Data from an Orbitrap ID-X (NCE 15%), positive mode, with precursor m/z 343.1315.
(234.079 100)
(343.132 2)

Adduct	[M+H]+
Candidate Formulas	C8H17ClF2N10O (-0.3 ppm), C17H19N4O2P (-1.0 ppm), C18H19ClN4O (-1.5 ppm), C14H28FO2PS2 (-3.0 ppm), C14H25F2O3PS (+3.6 ppm); 37 CHNOPSFCl formulas within 5 ppm
Formula	C18H19ClN4O
Smiles	Cc1cc(OCC2CCN(c3ncc(C#N)cc3Cl)CC2)ccn1
